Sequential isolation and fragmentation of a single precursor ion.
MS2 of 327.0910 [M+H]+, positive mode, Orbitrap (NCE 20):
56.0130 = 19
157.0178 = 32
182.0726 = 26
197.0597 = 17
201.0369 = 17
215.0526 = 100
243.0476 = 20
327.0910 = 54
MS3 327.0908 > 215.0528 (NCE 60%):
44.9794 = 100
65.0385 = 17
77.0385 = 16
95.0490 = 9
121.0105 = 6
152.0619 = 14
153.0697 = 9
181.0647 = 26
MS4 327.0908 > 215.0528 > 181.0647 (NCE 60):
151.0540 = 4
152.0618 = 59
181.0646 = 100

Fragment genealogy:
C16H15N4O2S+ -(C3H4N4O)-> C13H11OS+ -(H2S)-> C13H9O+
{"formula": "C16H14N4O2S", "smiles": "c1(Oc2ccc(C(=O)CSc3nnnn3C)cc2)ccccc1"}
